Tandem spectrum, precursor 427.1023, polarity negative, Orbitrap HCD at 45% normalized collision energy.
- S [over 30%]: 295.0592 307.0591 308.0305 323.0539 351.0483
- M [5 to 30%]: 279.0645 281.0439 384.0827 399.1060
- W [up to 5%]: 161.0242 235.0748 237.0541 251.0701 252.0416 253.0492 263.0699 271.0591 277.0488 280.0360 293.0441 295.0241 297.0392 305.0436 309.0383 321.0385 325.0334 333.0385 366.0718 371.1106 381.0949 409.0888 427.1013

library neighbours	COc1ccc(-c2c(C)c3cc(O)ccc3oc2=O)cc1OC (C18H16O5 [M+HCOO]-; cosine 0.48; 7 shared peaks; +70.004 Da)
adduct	[M-H]-
candidate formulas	C16H21FN6O3S2 (-1.1 ppm), C25H18FN2O2P (+1.4 ppm), C22H20O9 (-2.7 ppm), C11H21F4N4O7P (+2.8 ppm); 140 CHNOPSFCl formulas within 5 ppm
formula	C22H20O9
fragments	351.0483 C19H11O7-; 323.0539 C18H11O6-; 308.0305 C17H8O6-; 307.0591 C18H11O5-; 295.0592 C17H11O5-
smiles	c1c2c(c(O)c3c(=O)c4c(O)ccc(C(O)CC(C)(C)O)c4oc13)C1(O)C=COC1O2
